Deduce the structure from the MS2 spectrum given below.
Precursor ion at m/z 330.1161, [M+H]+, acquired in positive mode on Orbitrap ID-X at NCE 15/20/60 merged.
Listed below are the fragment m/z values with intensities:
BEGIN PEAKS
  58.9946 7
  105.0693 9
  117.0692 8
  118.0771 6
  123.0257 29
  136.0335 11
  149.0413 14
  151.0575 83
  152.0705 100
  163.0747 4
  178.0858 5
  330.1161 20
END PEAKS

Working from [M+H]+: M = 330.1161 - 1.0073 = 329.1088 Da.
formula_candidates=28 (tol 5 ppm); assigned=C18H19NO3S; error=+0.8 ppm; rdbe=10
Which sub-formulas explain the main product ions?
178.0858 C10H12NO2+, loss of C8H8OS
152.0705 C8H10NO2+, loss of C10H10OS
151.0575 C9H11S+, loss of C9H9NO3
149.0413 C9H9S+, loss of C9H11NO3
136.0335 C8H8S+, loss of C10H12NO3
123.0257 C7H7S+, loss of C11H13NO3
58.9946 C2H3S+, loss of C16H17NO3
Observed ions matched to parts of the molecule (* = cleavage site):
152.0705 *Nc1ccc2c(c1)OCCO2
151.0575 *C(C)Sc1ccc(C)cc1
149.0413 *C(C)Sc1ccc(C)cc1
123.0257 *Sc1ccc(C)cc1
ID: c12ccc(NC(=O)C(C)Sc3ccc(C)cc3)cc1OCCO2  FORMULA: C18H19NO3S
